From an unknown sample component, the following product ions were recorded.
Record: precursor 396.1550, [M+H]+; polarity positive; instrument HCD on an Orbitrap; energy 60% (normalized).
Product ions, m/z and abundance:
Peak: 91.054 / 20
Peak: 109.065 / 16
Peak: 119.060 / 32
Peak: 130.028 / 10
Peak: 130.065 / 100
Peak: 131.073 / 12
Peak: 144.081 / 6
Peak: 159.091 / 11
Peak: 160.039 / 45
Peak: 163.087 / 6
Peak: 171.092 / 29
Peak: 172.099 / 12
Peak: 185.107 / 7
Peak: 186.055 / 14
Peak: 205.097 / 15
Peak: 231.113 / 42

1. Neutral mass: 395.1481
2. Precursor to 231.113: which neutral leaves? C8H7NO3
3. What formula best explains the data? C21H21N3O5
4. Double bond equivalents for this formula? 13
5. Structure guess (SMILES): O=C1c2ccccc2C(=O)N1CC(O)CNc1ccc(N2CCOCC2=O)cc1
